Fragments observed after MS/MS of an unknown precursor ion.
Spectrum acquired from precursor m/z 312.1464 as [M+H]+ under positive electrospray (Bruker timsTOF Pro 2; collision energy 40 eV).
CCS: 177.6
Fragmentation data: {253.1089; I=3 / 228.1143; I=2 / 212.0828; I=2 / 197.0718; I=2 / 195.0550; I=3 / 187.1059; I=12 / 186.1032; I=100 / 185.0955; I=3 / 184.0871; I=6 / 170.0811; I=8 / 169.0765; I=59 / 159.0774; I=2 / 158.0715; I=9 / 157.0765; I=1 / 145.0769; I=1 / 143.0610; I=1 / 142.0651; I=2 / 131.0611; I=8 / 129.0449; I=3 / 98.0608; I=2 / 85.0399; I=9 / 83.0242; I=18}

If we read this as [M+H]+, the neutral should be 312.1464 - 1.0073 = 311.1391 Da.
28 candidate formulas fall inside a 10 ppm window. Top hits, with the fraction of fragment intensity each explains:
C13H18FN5O3 -0.8 ppm, 71%
C16H17N5O2 +2.9 ppm, 100%
C11H18ClN9 +5.6 ppm, 67%
C13H21N5O2S -7.9 ppm, 72%
C11H15F2N9 -8.8 ppm, 95%
C16H17N5O2 accounts for m/z 253.1089 as C14H13N4O+, something the runner-up C11H15F2N9 cannot do.
Top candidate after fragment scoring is C16H17N5O2 at +2.9 ppm with RDBE 11.
Fragment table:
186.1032 C11H12N3+, loss of C5H6N2O2
169.0765 C11H9N2+, loss of C5H9N3O2
158.0715 C9H8N3+, loss of C7H10N2O2
85.0399 C3H5N2O+, loss of C13H13N3O
83.0242 C3H3N2O+, loss of C13H15N3O
Structural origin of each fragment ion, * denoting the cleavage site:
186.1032 *NC1(*)CCN(c2ccc(C#N)cc2)C1
169.0765 *C1(*)CCN(c2ccc(C#N)cc2)C1
85.0399 *c1nc(C)no1
83.0242 *c1nc(C)no1
Record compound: N-[1-(4-cyanophenyl)-3-(3-methyl-1,2,4-oxadiazol-5-yl)pyrrolidin-3-yl]acetamide [C16H17N5O2] CC(=O)NC1(c2nc(C)no2)CCN(c2ccc(C#N)cc2)C1
